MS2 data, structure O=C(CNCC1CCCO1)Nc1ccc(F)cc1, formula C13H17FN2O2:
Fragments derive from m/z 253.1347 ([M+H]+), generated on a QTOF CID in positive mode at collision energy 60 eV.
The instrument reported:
M/Z & abundance & annotation \\
67.054 & 0.26 & C5H7+ \\
68.050 & 0.33 & C4H6N+ \\
70.065 & 1.00 & C4H8N+ \\
71.050 & 0.06 & C4H7O+ \\
75.022 & 0.07 & C6H3+ \\
77.038 & 0.18 & C6H5+ \\
80.050 & 0.55 & C5H6N+ \\
82.064 & 0.06 & C5H8N+ \\
83.048 & 0.13 & C5H7O+ \\
84.080 & 0.10 & C5H10N+ \\
85.064 & 0.14 & C5H9O+ \\
92.049 & 0.13 & C6H6N+ \\
94.065 & 0.16 & C6H8N+ \\
95.029 & 0.31 & C6H4F+ \\
96.037 & 0.09 & C6H5F+ \\
96.080 & 0.26 & C6H10N+ \\
97.045 & 0.16 & C6H6F+ \\
112.057 & 0.19 & C6H7FN+ \\
114.091 & 0.06 & C6H12NO+ \\
124.057 & 0.36 & C7H7FN+ \\
CCS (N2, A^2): 161.7
